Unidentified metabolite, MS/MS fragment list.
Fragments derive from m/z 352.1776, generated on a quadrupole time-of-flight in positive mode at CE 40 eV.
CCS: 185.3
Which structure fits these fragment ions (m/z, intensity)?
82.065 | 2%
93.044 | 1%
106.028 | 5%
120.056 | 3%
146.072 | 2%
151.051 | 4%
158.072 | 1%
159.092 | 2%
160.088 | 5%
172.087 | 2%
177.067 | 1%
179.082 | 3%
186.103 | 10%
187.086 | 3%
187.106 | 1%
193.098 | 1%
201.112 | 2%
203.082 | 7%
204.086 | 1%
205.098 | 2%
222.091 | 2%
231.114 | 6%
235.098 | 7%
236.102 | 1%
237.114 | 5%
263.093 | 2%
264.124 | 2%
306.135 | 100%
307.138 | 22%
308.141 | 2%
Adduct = [M+H]+
Neutral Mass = 351.1695
Precursor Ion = C19H22N5O2+
Fragments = 306.135 C17H16N5O+; 235.098 C14H11N4+; 186.103 C11H12N3+
Neutral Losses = C2H6O (ethanol) to 306.135
Formula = C19H21N5O2
Rdbe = 12
Groups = ester, aniline nitrogen, pyridine, piperidine
Smiles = C(=O)(OCC)c1ccc(N2CCC(c3nnc4ccccn34)CC2)nc1
